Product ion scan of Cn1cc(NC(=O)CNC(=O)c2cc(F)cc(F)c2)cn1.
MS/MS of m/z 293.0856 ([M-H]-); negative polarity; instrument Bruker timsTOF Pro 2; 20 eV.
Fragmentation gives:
large, > 30 %: 179.058 [C7H7N4O2-]	293.086 [C13H11F2N4O2-]
medium, 5–30 %: 113.021 [C6H3F2-]	151.063 [C6H7N4O-]	170.042 [C8H6F2NO-]	196.022 [C9H4F2NO2-]
small, ≤ 5 %: 152.032 [C8H4F2N-]
